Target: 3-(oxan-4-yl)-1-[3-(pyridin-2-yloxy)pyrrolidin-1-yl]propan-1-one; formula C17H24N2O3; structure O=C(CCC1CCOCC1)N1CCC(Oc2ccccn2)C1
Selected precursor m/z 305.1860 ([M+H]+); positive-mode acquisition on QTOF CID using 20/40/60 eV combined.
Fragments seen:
- MAJOR (> 30 %): 70.066, 96.045, 210.149, 305.187
- MODERATE (5–30 %): 78.035, 95.086, 148.076, 165.103
Ion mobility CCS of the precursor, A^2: 167.6
